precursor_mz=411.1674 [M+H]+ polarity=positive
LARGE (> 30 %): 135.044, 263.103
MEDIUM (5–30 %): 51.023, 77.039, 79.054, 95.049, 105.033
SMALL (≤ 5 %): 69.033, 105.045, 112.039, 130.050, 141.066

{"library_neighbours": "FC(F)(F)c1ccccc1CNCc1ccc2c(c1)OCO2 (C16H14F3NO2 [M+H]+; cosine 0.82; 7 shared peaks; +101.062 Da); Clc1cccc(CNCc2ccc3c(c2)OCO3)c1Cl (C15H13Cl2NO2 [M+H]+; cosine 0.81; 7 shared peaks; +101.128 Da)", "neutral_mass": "410.1590", "formula": "C21H22N4O5", "precursor_ion": "C21H23N4O5+", "fragments": "263.103 C13H15N2O4+; 135.044 C8H7O2+; 79.054 C6H7+; 77.039 C6H5+; 51.023 C4H3+", "diagnostic_ions": "135.044 = methylenedioxybenzyl or methoxybenzoyl, 77.039 = phenyl", "class": "Carboxylic acids and derivatives / Amino acids, peptides, and analogues", "smiles": "O=C(CCCNC(=O)N1CC(=O)Nc2ccccc21)NCc1ccc2c(c1)OCO2", "instrument": "Orbitrap ID-X, MSn scans merged into one pseudo-MS2", "collision_energy": "merged NCE 15/20/40/60"}
